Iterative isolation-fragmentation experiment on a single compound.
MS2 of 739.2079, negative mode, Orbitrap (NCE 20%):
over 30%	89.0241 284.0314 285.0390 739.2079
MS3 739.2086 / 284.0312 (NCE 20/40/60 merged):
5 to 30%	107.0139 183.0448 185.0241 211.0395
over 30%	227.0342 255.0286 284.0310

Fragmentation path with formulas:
C33H39O19-, minus C18H31O13 gives C15H8O6-
Which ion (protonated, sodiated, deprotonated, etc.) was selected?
[M-H]-
Suggest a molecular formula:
C33H40O19
What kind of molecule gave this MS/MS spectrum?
Flavonoid glycosides
Biosynthetic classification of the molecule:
Shikimates and Phenylpropanoids / Flavonoids
Give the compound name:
Clitorin
Q: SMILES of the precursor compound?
C1(OC2C(Oc3c(-c4ccc(O)cc4)oc4cc(O)cc(O)c4c3=O)OC(COC3OC(C)C(O)C(O)C3O)C(O)C2O)OC(C)C(O)C(O)C1O
